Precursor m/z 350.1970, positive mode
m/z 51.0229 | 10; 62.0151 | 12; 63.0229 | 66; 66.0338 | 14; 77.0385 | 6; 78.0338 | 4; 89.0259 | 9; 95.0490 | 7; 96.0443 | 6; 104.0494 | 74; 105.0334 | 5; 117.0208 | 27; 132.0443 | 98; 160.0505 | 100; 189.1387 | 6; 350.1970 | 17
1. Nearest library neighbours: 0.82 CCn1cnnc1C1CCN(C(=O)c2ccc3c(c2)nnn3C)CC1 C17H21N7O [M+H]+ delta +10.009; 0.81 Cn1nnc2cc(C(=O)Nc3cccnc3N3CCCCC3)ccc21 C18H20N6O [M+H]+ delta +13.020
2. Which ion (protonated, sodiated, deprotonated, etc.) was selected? [M+H]+
3. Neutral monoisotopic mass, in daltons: 349.1903
4. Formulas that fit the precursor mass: C20H31NS2 (-0.2 ppm), C12H24F5N5O (-1.1 ppm), C20H23N5O (-1.5 ppm), C12H25ClFN9 (-2.4 ppm); 14 CHNOPSFCl formulas within 5 ppm
5. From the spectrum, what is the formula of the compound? C20H23N5O
6. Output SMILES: Cc1cccc(N2CCN(C(=O)c3ccc4c(c3)nnn4C)CC2)c1C
7. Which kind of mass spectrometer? Orbitrap ID-X, MSn scans merged into one pseudo-MS2
8. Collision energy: merged NCE 20/30/40/60
